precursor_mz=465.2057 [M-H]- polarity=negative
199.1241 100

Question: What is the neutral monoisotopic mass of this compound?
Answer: 466.2117
Question: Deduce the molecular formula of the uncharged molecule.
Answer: C27H26N6O2
Question: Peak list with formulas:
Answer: 199.1241 C13H15N2-
Question: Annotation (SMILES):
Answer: O=C(Nc1cccc(Cn2nc3ccccn3c2=O)c1)N1CCCC(c2cc3ccccc3[nH]2)C1
Question: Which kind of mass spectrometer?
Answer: Orbitrap ID-X
Question: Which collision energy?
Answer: NCE 15
